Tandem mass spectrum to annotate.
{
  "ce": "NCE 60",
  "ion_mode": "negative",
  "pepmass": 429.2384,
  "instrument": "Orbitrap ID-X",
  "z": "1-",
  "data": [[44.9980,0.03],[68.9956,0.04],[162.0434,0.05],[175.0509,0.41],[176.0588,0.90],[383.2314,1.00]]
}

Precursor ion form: [M+HCOO]-. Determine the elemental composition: C23H32N2O3. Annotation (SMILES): c12c(c(O)cc3c1C(N)=NC3)CC1(O2)C(C)CCC2C(C)(C)C(O)CCC21C.
